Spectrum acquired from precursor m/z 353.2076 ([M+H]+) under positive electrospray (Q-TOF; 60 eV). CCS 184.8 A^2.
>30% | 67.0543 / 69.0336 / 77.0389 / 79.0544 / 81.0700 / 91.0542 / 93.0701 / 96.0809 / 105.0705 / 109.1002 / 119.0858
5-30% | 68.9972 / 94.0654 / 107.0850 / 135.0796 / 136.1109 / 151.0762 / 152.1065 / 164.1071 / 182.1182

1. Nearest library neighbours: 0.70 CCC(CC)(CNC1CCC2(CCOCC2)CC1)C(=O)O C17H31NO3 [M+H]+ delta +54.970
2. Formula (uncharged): C18H28N2O5
3. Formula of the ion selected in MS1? C18H29N2O5+
4. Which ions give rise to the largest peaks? 96.0809 C6H10N+; 91.0542 C7H7+; 81.0700 C6H9+; 79.0544 C6H7+; 69.0336 C4H5O+
5. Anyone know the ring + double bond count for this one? 6
6. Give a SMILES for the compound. NC(=O)C1CCOC1C1CCN(C(=O)C(C(=O)O)C2CCCC2)CC1
